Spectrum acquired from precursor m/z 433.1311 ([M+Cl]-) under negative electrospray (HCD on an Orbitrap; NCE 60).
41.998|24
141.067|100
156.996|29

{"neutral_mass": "398.1608", "candidate_formulas": "C19H27ClN2O5 (+2.1 ppm), C23H21F3N2O (+2.8 ppm), C21H18N8O (+3.4 ppm), C14H27FN4O6S (-4.6 ppm); 58 CHNOPSFCl formulas within 5 ppm", "formula": "C19H27ClN2O5", "smiles": "COC(=O)CC(NC(=O)C(NC(=O)OC(C)C)C(C)C)c1ccc(Cl)cc1", "name": "(S,S)-Valifenalate"}
